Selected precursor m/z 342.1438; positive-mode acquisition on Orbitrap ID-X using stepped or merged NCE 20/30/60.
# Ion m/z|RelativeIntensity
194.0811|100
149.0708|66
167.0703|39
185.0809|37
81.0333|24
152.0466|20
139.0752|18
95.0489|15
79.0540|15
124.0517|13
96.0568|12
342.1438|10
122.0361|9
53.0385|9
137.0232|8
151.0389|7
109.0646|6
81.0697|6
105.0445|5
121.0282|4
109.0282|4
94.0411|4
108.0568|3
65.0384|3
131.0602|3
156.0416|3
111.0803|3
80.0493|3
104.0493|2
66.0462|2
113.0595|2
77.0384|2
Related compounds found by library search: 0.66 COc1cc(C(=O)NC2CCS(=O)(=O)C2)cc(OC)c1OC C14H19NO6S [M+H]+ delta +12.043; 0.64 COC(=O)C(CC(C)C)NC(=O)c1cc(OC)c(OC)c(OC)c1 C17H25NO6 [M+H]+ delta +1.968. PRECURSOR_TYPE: [M+H]+. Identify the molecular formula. C18H19N3O4. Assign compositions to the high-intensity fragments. 194.0811 C10H12NO3+, 167.0703 C9H11O3+, 149.0708 C8H9N2O+. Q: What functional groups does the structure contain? methoxy, nitrile, benzene ring, pyridine. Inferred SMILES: C(=Nn1c(C)cc(C)c(C#N)c1=O)c1cc(OC)c(OC)c(OC)c1.
